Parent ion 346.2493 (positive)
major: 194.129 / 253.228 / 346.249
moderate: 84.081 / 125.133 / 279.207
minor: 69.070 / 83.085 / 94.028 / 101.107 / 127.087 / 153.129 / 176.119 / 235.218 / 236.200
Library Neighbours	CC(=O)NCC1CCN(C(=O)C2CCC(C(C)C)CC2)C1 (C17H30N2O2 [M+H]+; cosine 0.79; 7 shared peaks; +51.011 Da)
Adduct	[M+H]+
Candidate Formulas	C13H31N9S (-0.8 ppm), C20H31N3O2 (+1.1 ppm), C17H35N3O2S (-8.6 ppm), C15H29F2N7 (-9.3 ppm); 13 CHNOPSFCl formulas within 10 ppm
Formula	C20H31N3O2
Fragments	253.228 C15H29N2O+; 194.129 C10H16N3O+; 125.133 C9H17+
Name	N-{1-[(1r,4r)-4-(propan-2-yl)cyclohexanecarbonyl]piperidin-4-yl}-1H-pyrrole-2-carboxamide
Smiles	CC(C)C1CCC(C(=O)N2CCC(NC(=O)c3ccc[nH]3)CC2)CC1
Instrument	Bruker timsTOF Pro 2
Collision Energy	20 eV
Ccs	194.5
